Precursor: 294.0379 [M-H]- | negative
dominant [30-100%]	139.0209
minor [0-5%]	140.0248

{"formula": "C12H13N3O2S2", "fragments": "139.0209 C7H7OS-", "smiles": "C1CC1c1nnc(SCc2cc(C(=O)OC)cs2)[nH]1", "instrument": "Bruker timsTOF Pro 2", "collision_energy": "40 eV", "ccs": "171.2"}
